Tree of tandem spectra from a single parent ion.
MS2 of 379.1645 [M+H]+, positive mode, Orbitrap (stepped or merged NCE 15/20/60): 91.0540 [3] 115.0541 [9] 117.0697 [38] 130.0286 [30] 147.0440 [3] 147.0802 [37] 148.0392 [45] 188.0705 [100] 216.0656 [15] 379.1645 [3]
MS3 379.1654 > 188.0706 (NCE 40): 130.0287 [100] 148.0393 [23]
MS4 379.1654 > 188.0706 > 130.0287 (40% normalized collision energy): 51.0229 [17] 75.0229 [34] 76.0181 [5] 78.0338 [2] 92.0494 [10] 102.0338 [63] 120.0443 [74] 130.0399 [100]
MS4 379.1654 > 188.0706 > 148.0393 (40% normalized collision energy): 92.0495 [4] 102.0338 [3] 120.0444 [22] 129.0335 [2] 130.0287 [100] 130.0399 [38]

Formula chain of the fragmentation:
C22H23N2O4+ -(C11H13NO2)-> C11H10NO2+ -(C3H6O)-> C8H4NO+
C22H23N2O4+ -(C11H13NO2)-> C11H10NO2+ -(C3H4)-> C8H6NO2+
Formula: C22H22N2O4
Smiles: CC(C)(C(=O)NCc1cccc2c1CCOC2)N1C(=O)c2ccccc2C1=O
